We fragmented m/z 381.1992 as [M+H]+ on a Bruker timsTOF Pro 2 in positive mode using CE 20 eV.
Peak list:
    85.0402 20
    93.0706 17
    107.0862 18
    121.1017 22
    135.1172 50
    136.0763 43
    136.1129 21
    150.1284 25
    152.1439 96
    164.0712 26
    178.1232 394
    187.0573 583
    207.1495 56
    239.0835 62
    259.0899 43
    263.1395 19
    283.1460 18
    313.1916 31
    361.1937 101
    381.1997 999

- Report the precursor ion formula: C20H27F2N2O3+
- Which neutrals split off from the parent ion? FH (hydrogen fluoride) to 361.1937
- Identify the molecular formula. C20H26F2N2O3
- SMILES: COc1ccc(CNC(=O)N2CC3(CC=CC3)C2C(C)C)cc1OC(F)F
